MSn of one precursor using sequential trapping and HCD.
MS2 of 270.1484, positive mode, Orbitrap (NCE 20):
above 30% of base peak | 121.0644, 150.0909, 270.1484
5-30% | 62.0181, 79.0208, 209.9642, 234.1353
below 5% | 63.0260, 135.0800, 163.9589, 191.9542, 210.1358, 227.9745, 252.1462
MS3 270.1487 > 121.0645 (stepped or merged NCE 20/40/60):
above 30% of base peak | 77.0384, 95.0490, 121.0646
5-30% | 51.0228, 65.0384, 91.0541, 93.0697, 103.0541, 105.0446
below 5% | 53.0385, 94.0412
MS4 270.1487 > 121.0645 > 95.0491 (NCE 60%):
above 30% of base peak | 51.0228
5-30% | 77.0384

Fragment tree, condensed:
C17H20NO2+ -(C9H11NO)-> C8H9O+ -(C2H2)-> C6H7O+
Anyone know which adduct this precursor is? [M+H-H2O]+
What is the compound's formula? C17H21NO3
Class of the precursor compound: Benzenoids > Benzene and substituted derivatives > Phenethylamines
SMILES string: c1cc(O)ccc1C(O)C(C)NCCc1ccc(O)cc1
Structure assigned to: ritodrine
